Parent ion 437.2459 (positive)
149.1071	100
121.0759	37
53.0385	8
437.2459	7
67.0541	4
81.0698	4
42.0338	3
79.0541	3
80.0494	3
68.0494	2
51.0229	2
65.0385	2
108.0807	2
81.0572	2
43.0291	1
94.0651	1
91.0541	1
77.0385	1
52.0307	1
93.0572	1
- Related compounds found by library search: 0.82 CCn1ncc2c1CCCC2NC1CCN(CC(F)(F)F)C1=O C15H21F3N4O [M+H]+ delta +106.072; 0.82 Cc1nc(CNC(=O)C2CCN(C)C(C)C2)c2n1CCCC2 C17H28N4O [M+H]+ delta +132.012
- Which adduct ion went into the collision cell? [M+H]+
- Formula: C24H29FN6O
- Peak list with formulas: 149.1071 C9H13N2+; 121.0759 C7H9N2+; 53.0385 C4H5+
- SMILES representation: COc1ccc(-c2ncnc(N3CCN(Cc4c5c(nn4C)CCCC5)CC3)c2F)cc1
- Which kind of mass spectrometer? Orbitrap ID-X, MSn scans merged into one pseudo-MS2
- CE: NCE 20/30/40/60 merged
